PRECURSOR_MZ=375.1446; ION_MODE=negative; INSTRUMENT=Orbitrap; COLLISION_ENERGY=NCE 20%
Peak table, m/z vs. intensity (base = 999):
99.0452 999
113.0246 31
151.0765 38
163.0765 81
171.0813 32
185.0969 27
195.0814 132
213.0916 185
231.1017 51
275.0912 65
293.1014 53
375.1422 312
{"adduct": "[M-H]-", "formula": "C20H24O7", "smiles": "C=C1C(=O)CC2OC2(C)CC2OC(=O)C(=C)C2C(O)C1OC(=O)C(C)=CC"}
